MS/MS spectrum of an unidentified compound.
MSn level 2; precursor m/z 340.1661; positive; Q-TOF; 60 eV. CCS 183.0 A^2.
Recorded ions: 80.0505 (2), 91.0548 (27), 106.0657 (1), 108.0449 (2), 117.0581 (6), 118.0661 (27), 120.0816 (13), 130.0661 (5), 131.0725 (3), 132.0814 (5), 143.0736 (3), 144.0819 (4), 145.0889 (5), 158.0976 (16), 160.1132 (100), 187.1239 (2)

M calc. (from [M+H]+): 340.1661 - 1.0073 = 339.1588 Da
Formula: C19H21N3O3, +1.6 ppm, RDBE 11 (one of 44 candidates at 10 ppm).
Given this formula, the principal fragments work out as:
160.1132 C11H14N+, loss of C8H8N2O3
158.0976 C11H12N+, loss of C8H10N2O3
132.0814 C9H10N+, loss of C10H12N2O3
120.0816 C8H10N+, loss of C11H12N2O3
118.0661 C8H8N+, loss of C11H14N2O3
117.0581 C8H7N+, loss of C11H15N2O3
91.0548 C7H7+, loss of C12H15N3O3
Possible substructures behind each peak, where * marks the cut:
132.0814 *CCN(*)c1ccc(C)cc1
120.0816 *CN(*)c1ccc(C)cc1
118.0661 *CN(*)c1ccc(C)cc1
117.0581 *CN(*)c1ccc(C)cc1
Compound: Cc1ccc(N2CCCC(NC(=O)c3conc3C3CC3)C2=O)cc1; Formula: C19H21N3O3
